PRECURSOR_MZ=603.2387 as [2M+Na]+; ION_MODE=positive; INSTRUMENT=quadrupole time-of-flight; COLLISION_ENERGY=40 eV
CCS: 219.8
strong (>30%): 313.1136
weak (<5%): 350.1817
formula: C13H17F3N2O2
